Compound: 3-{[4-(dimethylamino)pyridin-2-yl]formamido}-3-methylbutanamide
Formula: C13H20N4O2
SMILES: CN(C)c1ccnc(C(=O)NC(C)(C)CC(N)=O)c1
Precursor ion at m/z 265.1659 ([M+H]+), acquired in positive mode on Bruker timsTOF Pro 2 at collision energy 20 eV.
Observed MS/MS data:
# Big peaks (>30%)
206.129, 166.098, 248.140, 265.167
# Mid-size peaks (5-30%)
192.078, 121.077, 149.072, 148.088
# Small peaks (<5%)
83.050, 167.082
